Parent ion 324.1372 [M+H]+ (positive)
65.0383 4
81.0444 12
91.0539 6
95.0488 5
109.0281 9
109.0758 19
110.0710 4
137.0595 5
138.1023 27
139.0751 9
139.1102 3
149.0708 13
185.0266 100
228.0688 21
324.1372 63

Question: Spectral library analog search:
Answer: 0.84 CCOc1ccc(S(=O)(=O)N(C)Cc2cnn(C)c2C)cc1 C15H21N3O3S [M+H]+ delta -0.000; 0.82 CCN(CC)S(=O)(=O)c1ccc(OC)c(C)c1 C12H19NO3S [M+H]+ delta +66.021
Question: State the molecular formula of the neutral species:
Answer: C15H21N3O3S
Question: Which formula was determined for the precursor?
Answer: C15H22N3O3S+
Question: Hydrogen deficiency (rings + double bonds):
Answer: 7
Question: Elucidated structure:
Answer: CCOc1ccc(S(=O)(=O)N(C)Cc2cnn(CC)c2)cc1
Question: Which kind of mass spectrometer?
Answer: Orbitrap ID-X
Question: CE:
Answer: stepped or merged NCE 20/30/60
